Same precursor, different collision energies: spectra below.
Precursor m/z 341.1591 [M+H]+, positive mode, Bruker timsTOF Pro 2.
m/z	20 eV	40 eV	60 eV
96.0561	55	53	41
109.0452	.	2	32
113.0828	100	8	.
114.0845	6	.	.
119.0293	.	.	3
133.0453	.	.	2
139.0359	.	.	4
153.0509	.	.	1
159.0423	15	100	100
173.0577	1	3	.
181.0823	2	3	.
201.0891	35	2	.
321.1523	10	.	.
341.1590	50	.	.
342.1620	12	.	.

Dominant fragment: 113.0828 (C4H9N4+) at low energy, 159.0423 (C8H6F3+) at high energy.
Question: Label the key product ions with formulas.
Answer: 321.1523 C16H19F2N4O+; 201.0891 C11H12F3+; 159.0423 C8H6F3+; 113.0828 C4H9N4+; 109.0452 C7H6F+; 96.0561 C4H6N3+
Question: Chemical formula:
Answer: C16H19F3N4O
Question: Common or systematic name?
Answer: N-[1-(1H-1,2,4-triazol-3-yl)ethyl]-2-{[4-(trifluoromethyl)phenyl]methyl}butanamide
Question: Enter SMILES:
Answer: CCC(Cc1ccc(C(F)(F)F)cc1)C(=O)NC(C)c1nc[nH]n1
